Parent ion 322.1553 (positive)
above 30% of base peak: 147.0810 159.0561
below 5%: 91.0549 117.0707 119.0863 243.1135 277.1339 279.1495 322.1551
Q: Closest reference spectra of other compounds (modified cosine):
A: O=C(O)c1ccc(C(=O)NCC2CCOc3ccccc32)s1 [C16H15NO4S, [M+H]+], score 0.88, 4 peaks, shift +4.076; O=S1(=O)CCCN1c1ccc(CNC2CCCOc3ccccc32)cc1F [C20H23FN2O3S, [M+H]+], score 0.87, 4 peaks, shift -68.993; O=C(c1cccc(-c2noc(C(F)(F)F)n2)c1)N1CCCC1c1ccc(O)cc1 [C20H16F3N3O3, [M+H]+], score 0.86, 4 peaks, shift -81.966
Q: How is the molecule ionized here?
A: [M+H]+
Q: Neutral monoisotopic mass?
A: 321.1477
Q: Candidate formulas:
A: C13H24ClF4NO (-0.7 ppm), C19H19N3O2 (+0.9 ppm), C16H20FN3O3 (-2.6 ppm), C15H25ClFNO3 (-8.3 ppm); 35 CHNOPSFCl formulas within 10 ppm
Q: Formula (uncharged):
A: C19H19N3O2
Q: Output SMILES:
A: COc1ccc(C2(NC(=O)c3nc(C)n4ccccc34)CC2)cc1
Q: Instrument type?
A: Bruker timsTOF Pro 2
Q: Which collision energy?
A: 20 eV
Q: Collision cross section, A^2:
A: 180.0
